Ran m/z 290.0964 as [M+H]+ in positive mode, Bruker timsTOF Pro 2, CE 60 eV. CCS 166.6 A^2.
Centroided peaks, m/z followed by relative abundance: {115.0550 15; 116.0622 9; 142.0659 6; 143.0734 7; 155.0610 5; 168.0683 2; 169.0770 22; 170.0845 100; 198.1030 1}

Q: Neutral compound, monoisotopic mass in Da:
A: 289.0885
Q: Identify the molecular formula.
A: C14H15N3O2S
Q: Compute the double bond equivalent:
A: 9
Q: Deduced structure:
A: O=S1(=O)CCCN1Cc1cccc(-c2cncnc2)c1
Q: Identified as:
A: 2-{[3-(pyrimidin-5-yl)phenyl]methyl}-1lambda6,2-thiazolidine-1,1-dione
